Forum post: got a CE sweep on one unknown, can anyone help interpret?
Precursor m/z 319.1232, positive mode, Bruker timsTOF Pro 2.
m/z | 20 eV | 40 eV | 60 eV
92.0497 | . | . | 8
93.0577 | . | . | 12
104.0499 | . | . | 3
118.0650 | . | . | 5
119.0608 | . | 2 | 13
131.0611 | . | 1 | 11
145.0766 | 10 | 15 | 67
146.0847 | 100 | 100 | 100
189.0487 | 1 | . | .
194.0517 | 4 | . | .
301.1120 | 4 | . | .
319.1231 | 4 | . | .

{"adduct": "[M+H]+", "fragments": "146.0847 C9H10N2+, 145.0766 C9H9N2+, 131.0611 C8H7N2+, 119.0608 C7H7N2+", "formula": "C15H18N4O2S", "smiles": "CCCc1nc(CS(=O)Cc2cn3cccc(C)c3n2)no1"}
